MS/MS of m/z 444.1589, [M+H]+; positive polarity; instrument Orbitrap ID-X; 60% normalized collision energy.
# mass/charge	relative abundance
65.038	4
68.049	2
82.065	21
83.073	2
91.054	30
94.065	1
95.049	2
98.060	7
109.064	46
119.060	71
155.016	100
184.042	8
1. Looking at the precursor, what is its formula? C22H26N3O5S+
2. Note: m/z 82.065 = C5H8N+
3. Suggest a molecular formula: C22H25N3O5S
4. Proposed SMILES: COc1cccc(-c2noc(C3CCN(S(=O)(=O)c4ccc(C)cc4)CC3)n2)c1OC
